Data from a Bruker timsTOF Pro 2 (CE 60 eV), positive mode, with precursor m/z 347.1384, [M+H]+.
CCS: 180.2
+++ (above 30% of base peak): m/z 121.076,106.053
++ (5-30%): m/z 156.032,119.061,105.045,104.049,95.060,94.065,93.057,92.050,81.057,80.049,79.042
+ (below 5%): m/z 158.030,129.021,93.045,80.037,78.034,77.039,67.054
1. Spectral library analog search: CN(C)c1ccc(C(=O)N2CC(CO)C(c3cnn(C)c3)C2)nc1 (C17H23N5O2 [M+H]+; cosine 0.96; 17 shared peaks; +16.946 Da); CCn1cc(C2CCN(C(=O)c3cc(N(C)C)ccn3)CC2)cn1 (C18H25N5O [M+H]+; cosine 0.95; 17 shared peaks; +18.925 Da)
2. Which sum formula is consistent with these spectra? C16H19ClN6O
3. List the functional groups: amide; pyridine; piperazine; pyrimidine; aryl chloride
4. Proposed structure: CN(C)c1ccnc(C(=O)N2CCN(c3ncncc3Cl)CC2)c1
